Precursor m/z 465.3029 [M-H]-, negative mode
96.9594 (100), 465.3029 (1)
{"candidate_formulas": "C24H48Cl2N2O2 (+1.9 ppm), C27H46O4S (-3.2 ppm), C25H40F2N4O2 (-3.8 ppm); 31 CHNOPSFCl formulas within 5 ppm", "formula": "C27H46O4S", "fragments": "96.9594 HO4S-", "class": "Steroids and steroid derivatives", "np_class": "Terpenoids / Steroids", "smiles": "CC(C)CCCC(C)C1CCC2C3CC=C4CC(OS(=O)(=O)O)CCC4(C)C3CCC12C", "name": "Cholesterol sulfate", "reported_from": "Homo sapiens", "instrument": "Orbitrap ID-X", "collision_energy": "NCE 60%"}
